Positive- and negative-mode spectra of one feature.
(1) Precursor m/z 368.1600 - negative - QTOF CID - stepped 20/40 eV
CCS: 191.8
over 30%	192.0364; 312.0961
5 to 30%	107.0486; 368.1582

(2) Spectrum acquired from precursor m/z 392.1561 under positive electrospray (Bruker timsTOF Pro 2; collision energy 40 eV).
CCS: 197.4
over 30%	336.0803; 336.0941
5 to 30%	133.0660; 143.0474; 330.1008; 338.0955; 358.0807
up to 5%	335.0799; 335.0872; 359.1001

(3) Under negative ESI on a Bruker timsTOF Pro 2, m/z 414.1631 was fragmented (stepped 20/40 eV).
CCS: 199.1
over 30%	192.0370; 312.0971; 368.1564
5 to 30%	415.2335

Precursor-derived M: 369.1673 from 368.1600 as [M-H]-, 369.1669 from 392.1561 as [M+Na]+, 369.1649 from 414.1631 as [M+HCOO]-.
Q: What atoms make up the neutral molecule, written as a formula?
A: C18H22F3N3O2
Q: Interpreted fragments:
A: from the [M+Na]+ precursor, 359.1001 C17H15F3N2NaO2+; 336.0941 C14H14F3N3NaO2+
Q: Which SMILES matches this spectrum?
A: Cc1ccc(CNC(=O)c2cnn(CC(F)(F)F)c2)c(OC(C)(C)C)c1
